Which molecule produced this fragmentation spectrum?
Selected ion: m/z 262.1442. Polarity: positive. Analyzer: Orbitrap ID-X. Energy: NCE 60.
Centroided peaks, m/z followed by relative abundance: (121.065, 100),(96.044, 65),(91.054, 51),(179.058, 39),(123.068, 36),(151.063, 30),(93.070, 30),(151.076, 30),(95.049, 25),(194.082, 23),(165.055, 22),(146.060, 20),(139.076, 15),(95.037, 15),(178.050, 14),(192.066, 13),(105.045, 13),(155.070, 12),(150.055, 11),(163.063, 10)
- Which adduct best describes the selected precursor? [M+H]+
- From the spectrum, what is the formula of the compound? C15H19NO3
- Which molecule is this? Zinnimidine
- In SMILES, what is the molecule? COc1c(C)c(OCC=C(C)C)cc2c1CNC2=O
